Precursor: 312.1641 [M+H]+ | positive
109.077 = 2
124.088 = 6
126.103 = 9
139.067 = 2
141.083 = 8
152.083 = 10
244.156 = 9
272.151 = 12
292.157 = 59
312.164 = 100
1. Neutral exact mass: 311.1558
2. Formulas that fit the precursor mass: C13H26FNO4S (+0.5 ppm), C13H24ClF2N3O (-2.5 ppm), C14H19F2N5O (+3.4 ppm), C13H29NO3S2 (-6.6 ppm), C9H19F6N5 (+7.6 ppm); 23 CHNOPSFCl formulas within 10 ppm
3. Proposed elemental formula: C14H19F2N5O
4. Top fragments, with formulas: 292.157 C14H19FN5O+; 272.151 C14H18N5O+; 152.083 C7H10N3O+
5. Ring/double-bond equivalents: 7
6. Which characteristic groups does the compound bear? amide, pyrazole
7. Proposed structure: Cc1nn(C)c(NC(=O)Cc2c(C)nn(C(F)F)c2C)c1C
8. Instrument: Bruker timsTOF Pro 2
9. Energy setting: 20 eV
